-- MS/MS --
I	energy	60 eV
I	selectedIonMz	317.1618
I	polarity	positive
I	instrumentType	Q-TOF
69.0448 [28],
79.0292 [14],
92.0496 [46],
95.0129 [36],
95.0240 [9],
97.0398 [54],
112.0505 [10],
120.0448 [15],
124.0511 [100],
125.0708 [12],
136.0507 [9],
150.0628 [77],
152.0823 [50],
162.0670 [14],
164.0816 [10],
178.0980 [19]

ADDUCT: [M+H]+
NEUTRAL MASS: 316.1535
PRECURSOR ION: C16H21N4O3+
FRAGMENTS: 152.0823 C7H10N3O+; 124.0511 C5H6N3O+; 97.0398 C4H5N2O+; 95.0129 C5H3O2+; 92.0496 C6H6N+
FORMULA: C16H20N4O3
RDBE: 9
GROUPS: amide, aniline nitrogen, piperidine, furan
SMILES: CCn1ccnc(N2CCC(NC(=O)c3ccco3)CC2)c1=O
